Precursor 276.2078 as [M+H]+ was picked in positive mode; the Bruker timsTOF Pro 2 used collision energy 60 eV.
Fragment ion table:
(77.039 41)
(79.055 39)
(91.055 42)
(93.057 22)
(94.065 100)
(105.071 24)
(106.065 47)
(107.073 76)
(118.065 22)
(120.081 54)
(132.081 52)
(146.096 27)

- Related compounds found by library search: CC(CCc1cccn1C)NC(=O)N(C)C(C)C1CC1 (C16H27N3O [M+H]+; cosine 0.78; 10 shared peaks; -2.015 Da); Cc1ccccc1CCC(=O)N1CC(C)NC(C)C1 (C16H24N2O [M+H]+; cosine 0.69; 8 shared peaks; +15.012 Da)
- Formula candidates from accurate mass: C13H26FN3O2 (-1.4 ppm), C16H25N3O (+2.8 ppm), C15H30ClNO (-3.9 ppm), C9H22FN9 (+8.4 ppm), C13H29N3OS (-9.5 ppm); 6 CHNOPSFCl formulas within 10 ppm
- So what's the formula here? C16H25N3O
- Which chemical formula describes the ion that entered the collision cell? C16H26N3O+
- Formula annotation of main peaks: 120.081 C8H10N+; 107.073 C7H9N+; 94.065 C6H8N+
- Suggested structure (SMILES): CNC(=O)c1ccc(C2CCCCN2CC2CC2)n1C
